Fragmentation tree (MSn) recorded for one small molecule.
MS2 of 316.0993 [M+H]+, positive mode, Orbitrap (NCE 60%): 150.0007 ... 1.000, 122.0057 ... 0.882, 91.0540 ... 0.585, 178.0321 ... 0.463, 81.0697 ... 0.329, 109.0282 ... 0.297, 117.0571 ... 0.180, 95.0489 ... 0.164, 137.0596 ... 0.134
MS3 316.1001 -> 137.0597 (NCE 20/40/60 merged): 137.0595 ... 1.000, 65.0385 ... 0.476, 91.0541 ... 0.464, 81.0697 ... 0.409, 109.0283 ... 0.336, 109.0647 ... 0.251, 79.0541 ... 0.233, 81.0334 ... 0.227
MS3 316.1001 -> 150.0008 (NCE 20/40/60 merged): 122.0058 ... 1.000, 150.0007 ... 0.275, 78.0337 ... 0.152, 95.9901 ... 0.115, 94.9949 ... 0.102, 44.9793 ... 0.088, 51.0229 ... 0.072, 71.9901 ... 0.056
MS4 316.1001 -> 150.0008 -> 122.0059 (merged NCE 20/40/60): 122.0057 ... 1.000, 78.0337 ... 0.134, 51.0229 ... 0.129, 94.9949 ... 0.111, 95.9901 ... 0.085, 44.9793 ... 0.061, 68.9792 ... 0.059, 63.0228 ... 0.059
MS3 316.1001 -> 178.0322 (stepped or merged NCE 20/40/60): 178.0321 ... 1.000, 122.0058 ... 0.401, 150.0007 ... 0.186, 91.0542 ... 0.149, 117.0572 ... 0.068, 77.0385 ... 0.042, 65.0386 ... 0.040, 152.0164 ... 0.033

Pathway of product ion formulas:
C17H18NO3S+ -(C9H9NOS)-> C8H9O2+
C17H18NO3S+ -(C10H14O2)-> C7H4NOS+ -(CO)-> C6H4NS+
C17H18NO3S+ -(C8H10O2)-> C9H8NOS+
formula: C17H17NO3S
smiles: c1cc(OCC)ccc1OCCSc1nc2ccccc2o1
